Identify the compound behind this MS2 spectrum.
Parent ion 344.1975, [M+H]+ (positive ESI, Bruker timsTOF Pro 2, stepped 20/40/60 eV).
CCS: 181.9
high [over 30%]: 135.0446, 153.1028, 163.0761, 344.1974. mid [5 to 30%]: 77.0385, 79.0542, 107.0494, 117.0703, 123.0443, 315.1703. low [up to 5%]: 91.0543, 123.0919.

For [M+H]+ the neutral molecule weighs 344.1975 - 1.0073 = 343.1902.
40 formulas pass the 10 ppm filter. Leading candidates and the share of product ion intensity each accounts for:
C19H25N3O3 +1.8 ppm, 100%
C14H26ClN7O +4.3 ppm, 98%
C13H26N7O2P +4.8 ppm, 100%
C12H22FN9O2 +6.3 ppm, 100%
Parsimony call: C19H25N3O3 (+1.8 ppm, RDBE 9) beats C13H26N7O2P, which covers the fragments equally but needs more heteroatom kinds.
Product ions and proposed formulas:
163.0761 C10H11O2+, loss of C9H15N3O
153.1028 C8H13N2O+, loss of C11H13NO2
135.0446 C8H7O2+, loss of C11H19N3O
107.0494 C7H7O+, loss of C12H19N3O2
77.0385 C6H5+, loss of C13H21N3O3; phenyl
Structural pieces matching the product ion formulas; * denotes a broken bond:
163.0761 *Cc1cccc2c1OCCCO2
153.1028 *C1CCOC1c1nccn1C
All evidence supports C19H25N3O3 with the connectivity Cn1ccnc1C1OCCC1CNCc1cccc2c1OCCCO2.
